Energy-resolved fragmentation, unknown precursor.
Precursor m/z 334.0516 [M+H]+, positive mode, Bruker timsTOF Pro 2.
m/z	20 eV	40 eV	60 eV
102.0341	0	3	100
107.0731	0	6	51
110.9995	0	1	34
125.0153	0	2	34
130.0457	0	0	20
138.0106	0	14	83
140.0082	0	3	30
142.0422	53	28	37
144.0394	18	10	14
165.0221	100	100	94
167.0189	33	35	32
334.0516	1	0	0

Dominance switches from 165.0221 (C8H6ClN2+) to 102.0341 (C7H4N+) across the collision energy range.
Fragments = 165.0221 C8H6ClN2+; 142.0422 C7H9ClN+; 138.0106 C7H5ClN+; 125.0153 C7H6Cl+; 110.9995 C6H4Cl+; 107.0731 C7H9N+; 102.0341 C7H4N+
Formula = C16H13Cl2N3O
Smiles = Cc1c(Cl)cccc1NC(=O)CNc1cccc(Cl)c1C#N
